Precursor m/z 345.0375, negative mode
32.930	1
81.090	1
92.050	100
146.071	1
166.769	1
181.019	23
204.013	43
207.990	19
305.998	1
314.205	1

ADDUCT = [M-H]-
NEUTRAL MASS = 346.0446
FORMULA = C16H14N2O3S2
FRAGMENTS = 207.990 C9H6NOS2-; 181.019 C8H7NO2S-; 92.050 C6H6N-
NAME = 2-{[2-(furan-2-yl)-1,3-thiazol-4-yl]methanesulfinyl}-N-phenylacetamide
SMILES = O=C(CS(=O)Cc1csc(-c2ccco2)n1)Nc1ccccc1
INSTRUMENT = Bruker timsTOF Pro 2
COLLISION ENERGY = 40 eV
CCS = 198.0
